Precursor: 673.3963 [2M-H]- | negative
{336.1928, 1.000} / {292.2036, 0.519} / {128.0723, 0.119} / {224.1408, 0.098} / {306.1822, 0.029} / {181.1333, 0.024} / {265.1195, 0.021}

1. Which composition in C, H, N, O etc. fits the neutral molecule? C17H27N3O4
2. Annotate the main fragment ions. 336.1928 C17H26N3O4-, 292.2036 C16H26N3O2-, 224.1408 C11H18N3O2-, 128.0723 C6H10NO2-
3. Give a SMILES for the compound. CC1(C(=O)O)CCN(C(=O)C2CCCN(C(=O)N3CCCC3)C2)C1
4. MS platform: Bruker timsTOF Pro 2
5. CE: 60 eV
6. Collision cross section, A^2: 255.1
